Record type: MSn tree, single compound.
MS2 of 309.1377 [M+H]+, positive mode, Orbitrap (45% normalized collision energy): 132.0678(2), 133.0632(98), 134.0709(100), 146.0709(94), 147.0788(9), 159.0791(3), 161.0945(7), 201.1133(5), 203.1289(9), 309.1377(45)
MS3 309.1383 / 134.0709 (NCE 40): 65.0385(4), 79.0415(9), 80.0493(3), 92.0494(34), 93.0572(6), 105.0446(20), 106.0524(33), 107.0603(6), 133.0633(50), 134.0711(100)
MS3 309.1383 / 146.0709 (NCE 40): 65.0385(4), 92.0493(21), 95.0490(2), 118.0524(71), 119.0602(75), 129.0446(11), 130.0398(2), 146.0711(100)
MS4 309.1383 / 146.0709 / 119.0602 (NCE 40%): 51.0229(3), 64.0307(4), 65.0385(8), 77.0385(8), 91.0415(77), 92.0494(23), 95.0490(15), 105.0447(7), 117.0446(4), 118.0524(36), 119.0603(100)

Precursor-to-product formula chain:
C14H21N4O2S+, minus C7H13NO2S gives C7H8N3+
C14H21N4O2S+, minus C6H13NO2S gives C8H8N3+, minus CHN gives C7H7N2+
Q: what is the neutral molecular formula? C14H20N4O2S
Structure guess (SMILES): CCCS(=O)(=O)N1CCN(c2nc3ccccc3[nH]2)CC1
